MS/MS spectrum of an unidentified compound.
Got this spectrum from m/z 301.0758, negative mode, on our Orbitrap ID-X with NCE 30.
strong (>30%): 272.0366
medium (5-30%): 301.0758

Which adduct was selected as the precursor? [M-H]-
Give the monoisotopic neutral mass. 302.0837
Precursor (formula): C14H13N4O2S-
Annotate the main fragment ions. 272.0366 C12H8N4O2S-
Note: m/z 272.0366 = C12H8N4O2S-
For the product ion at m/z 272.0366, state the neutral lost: C2H5
Neutral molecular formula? C14H14N4O2S
Rings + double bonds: 10
Structural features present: amide, benzene ring, pyrazole, thiazole
Deduced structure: CCOc1ccc2nc(NC(=O)c3ccnn3C)sc2c1
